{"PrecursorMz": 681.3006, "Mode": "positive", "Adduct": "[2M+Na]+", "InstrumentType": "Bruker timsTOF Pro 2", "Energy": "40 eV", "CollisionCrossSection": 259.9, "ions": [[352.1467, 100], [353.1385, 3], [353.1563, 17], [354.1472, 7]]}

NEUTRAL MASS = 329.1562
FORMULA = C18H23N3OS
